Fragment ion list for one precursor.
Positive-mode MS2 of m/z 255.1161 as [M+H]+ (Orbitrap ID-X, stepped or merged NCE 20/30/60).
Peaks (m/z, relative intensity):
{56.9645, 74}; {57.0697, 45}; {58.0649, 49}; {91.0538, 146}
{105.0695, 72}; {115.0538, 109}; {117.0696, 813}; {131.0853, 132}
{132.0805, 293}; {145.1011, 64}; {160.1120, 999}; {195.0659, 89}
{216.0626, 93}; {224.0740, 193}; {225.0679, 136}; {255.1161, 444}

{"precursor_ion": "C12H19N2O2S+", "fragments": "225.0679 C10H13N2O2S+, 224.0740 C11H14NO2S+, 160.1120 C11H14N+, 132.0805 C9H10N+, 131.0853 C10H11+, 117.0696 C9H9+, 115.0538 C9H7+, 91.0538 C7H7+", "formula": "C12H18N2O2S", "smiles": "S(=O)(=O)(NC)N1CCCc2ccccc2CC1"}
